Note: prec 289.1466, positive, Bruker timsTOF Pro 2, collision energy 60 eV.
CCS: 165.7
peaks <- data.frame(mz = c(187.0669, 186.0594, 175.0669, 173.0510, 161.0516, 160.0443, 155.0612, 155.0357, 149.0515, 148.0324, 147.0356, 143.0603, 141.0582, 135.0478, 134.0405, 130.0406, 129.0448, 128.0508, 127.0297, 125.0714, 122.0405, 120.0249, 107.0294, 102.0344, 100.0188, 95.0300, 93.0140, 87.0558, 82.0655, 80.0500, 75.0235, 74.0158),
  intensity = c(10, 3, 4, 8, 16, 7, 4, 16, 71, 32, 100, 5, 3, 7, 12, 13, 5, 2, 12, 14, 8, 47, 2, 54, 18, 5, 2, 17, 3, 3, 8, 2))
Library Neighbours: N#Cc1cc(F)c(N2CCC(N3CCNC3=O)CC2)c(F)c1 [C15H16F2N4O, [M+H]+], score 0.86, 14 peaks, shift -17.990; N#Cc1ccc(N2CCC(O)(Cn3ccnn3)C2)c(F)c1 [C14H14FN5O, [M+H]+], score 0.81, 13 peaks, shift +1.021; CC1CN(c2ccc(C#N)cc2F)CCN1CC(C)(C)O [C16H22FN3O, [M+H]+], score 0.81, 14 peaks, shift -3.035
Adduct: [M+H]+
Formula: C15H17FN4O
Groups: aniline nitrogen, nitrile, urea, benzene ring, piperidine, aryl fluoride
Smiles: N1(c2ccc(C#N)cc2F)CCC(N2CCNC2=O)CC1
